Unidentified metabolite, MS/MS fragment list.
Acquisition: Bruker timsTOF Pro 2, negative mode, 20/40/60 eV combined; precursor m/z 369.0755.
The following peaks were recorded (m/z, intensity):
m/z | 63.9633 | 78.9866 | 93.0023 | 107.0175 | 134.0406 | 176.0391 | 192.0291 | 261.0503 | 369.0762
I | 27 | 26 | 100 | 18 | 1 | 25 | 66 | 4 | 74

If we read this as [M-H]-, the neutral should be 369.0755 + 1.0073 = 370.0828 Da.
Taking C16H19FN2O3S2 from the 161 candidates at 10 ppm (+1.8 ppm error, RDBE 8).
Annotated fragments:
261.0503 C13H10FN2OS-, loss of C3H8O2S
192.0291 C10H7FNS-, loss of C6H11NO3S
176.0391 C6H10NO3S-, loss of C10H8FNS
107.0175 C3H7O2S-, loss of C13H11FN2OS
93.0023 C2H5O2S-, loss of C14H13FN2OS
78.9866 CH3O2S-, loss of C15H15FN2OS
63.9633 O2S-, loss of C16H18FN2OS
Answer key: N-[1-(ethanesulfonyl)propan-2-yl]-2-[(4-fluorophenyl)methyl]-1,3-thiazole-5-carboxamide (C16H19FN2O3S2); SMILES CCS(=O)(=O)CC(C)NC(=O)c1cnc(Cc2ccc(F)cc2)s1
